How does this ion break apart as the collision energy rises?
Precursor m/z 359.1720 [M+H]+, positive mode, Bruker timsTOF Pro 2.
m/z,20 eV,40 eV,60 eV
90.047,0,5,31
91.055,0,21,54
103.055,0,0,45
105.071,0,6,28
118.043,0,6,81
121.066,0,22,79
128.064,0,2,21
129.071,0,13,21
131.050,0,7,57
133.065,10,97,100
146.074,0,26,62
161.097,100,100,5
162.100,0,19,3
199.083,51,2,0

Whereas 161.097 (C11H13O+) is the most intense fragment under gentle conditions, 133.065 (C9H9O+) prevails under harsh ones.
Question: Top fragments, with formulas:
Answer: 199.083 C7H11N4O3+; 161.097 C11H13O+; 133.065 C9H9O+; 131.050 C9H7O+; 129.071 C10H9+; 128.064 C10H8+; 121.066 C8H9O+; 118.043 C6H4N3+
Question: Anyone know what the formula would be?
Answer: C18H22N4O4
Question: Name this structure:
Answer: 1-[(3R,4S)-4-hydroxyoxolan-3-yl]-N-[1-(3-methoxyphenyl)cyclobutyl]-1H-1,2,3-triazole-4-carboxamide
Question: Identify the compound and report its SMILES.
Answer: COc1cccc(C2(NC(=O)c3cn(C4COCC4O)nn3)CCC2)c1
